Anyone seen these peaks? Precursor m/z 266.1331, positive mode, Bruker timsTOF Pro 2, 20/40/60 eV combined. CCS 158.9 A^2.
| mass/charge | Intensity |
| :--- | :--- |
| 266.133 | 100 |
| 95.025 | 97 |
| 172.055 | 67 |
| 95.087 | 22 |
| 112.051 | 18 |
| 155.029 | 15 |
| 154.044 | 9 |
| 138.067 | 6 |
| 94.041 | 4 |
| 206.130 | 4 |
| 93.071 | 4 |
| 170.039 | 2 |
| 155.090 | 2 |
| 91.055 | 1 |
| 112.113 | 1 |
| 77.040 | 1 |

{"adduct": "[M+H]+", "neutral_mass": "265.1249", "candidate_formulas": "C8H14F3N7 (-1.7 ppm), C11H24NO2PS (-2.7 ppm), C13H19N3OS (+3.5 ppm), C11H21FNO3P (+5.7 ppm), C10H23N3OS2 (-9.2 ppm); 15 CHNOPSFCl formulas within 10 ppm", "formula": "C13H19N3OS", "groups": "amide; thioether; pyrazole", "smiles": "O=C(c1cc[nH]n1)N1CCSC2(CCCCC2)C1"}
